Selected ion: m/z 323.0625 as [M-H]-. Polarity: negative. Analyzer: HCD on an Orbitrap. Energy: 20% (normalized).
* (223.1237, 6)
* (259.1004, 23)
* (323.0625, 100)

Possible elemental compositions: C15H17ClN2O2S (-0.5 ppm), C10H18Cl2N6S (+2.2 ppm), C9H18F2O8S (+2.3 ppm), C8H8F4N8O2 (-2.6 ppm), C9H12N10S2 (+3.1 ppm); 47 CHNOPSFCl formulas within 5 ppm. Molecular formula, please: C15H17ClN2O2S. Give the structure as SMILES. Cc1cc(C)c(C)c(S(=O)(=O)Nc2ccc(Cl)cn2)c1C. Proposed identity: N-(5-chloro-2-pyridinyl)-2,3,5,6-tetramethylbenzenesulfonamide.
